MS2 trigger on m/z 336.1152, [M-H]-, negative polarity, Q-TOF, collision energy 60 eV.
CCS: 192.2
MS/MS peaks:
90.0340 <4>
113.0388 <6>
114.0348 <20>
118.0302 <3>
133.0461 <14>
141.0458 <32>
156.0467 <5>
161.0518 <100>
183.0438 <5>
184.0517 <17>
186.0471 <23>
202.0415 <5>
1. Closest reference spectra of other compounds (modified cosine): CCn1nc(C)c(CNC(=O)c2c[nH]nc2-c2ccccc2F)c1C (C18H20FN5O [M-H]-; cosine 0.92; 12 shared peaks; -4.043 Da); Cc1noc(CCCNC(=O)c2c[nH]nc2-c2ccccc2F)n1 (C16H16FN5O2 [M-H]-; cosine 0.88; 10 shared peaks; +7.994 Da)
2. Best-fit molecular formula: C19H16FN3O2
3. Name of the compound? 3-(2-fluorophenyl)-N-[(1R,2S)-2-hydroxy-2,3-dihydro-1H-inden-1-yl]-1H-pyrazole-4-carboxamide
4. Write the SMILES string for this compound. O=C(NC1c2ccccc2CC1O)c1c[nH]nc1-c1ccccc1F
